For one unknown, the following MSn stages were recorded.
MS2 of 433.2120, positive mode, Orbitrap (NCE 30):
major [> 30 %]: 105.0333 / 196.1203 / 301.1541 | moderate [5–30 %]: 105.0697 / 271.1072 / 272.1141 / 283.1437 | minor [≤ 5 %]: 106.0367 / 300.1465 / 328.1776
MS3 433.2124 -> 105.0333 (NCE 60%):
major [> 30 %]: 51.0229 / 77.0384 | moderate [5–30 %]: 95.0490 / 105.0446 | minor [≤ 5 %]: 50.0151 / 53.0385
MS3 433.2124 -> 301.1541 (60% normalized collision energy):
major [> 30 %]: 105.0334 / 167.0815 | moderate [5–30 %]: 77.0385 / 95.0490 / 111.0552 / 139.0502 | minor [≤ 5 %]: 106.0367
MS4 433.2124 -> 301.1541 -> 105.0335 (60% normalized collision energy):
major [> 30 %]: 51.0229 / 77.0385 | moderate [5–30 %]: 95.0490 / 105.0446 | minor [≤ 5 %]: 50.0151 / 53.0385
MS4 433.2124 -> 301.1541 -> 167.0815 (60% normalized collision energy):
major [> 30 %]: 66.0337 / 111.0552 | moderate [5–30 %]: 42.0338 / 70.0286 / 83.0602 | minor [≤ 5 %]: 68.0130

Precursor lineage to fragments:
C26H29N2O4+ -(C19H24N2O3)-> C7H5O+
C26H29N2O4+ -(C9H8O)-> C17H21N2O3+ -(C10H16N2O2)-> C7H5O+
{"adduct": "[M+H]+", "formula": "C26H28N2O4", "smiles": "C(CC(=O)Nc1cc(OCC)c(NC(=O)c2ccccc2)cc1OCC)c1ccccc1"}
